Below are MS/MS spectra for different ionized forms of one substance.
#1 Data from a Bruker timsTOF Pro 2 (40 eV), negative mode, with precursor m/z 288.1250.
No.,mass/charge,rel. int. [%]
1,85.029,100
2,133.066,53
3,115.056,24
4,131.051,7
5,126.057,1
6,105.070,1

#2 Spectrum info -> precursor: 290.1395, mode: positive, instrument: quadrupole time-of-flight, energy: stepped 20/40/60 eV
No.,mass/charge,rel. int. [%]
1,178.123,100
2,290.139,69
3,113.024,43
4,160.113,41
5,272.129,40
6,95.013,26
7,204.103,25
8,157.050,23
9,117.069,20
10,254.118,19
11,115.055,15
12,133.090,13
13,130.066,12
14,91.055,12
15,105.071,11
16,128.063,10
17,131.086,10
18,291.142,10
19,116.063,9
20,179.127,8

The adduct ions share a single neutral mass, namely 289.1323 from 288.1250 as [M-H]-, 289.1322 from 290.1395 as [M+H]+.
1. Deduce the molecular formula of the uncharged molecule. C16H19NO4
2. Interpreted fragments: from the [M+H]+ precursor, 272.129 C16H18NO3+; 178.123 C11H16NO+; 160.113 C11H14N+; 113.024 C5H5O3+; 95.013 C5H3O2+
3. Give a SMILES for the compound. Cc1ccccc1C1CN(C(=O)C2(C(=O)O)CC2)CCO1
